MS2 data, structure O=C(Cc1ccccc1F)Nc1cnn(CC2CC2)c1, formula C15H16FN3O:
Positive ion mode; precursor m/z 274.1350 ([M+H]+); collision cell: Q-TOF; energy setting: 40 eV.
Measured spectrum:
LARGE (> 30 %)	109.0455 [C7H6F+]
MEDIUM (5–30 %)	84.0558 [C3H6N3+], 220.0886 [C11H11FN3O+], 96.0563
SMALL (≤ 5 %)	83.0290
CCS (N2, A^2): 168.4
